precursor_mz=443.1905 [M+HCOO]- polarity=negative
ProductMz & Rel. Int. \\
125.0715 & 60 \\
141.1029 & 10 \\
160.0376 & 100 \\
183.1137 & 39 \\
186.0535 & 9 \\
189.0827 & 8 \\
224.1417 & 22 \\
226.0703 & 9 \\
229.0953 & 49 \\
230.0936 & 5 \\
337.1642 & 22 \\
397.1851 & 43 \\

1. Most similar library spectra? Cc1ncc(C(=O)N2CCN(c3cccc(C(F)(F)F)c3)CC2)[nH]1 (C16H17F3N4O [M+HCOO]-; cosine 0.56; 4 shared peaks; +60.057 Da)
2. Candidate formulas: C19H25F3N4O2 (-1.7 ppm), C16H26F4N4O3 (-4.5 ppm), C17H33ClFN2O3P (+5.4 ppm), C20H34Cl2F2O (-8.0 ppm), C20H32ClN2O2P (+8.3 ppm); 88 CHNOPSFCl formulas within 10 ppm
3. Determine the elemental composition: C19H25F3N4O2
4. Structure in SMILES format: CC(=O)N1CCC(NC(=O)NC2CCN(c3ccccc3C(F)(F)F)C2)CC1
5. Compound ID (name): 1-(1-acetylpiperidin-4-yl)-3-{1-[2-(trifluoromethyl)phenyl]pyrrolidin-3-yl}urea
6. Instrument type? Bruker timsTOF Pro 2
7. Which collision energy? 40 eV
8. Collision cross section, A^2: 204.4
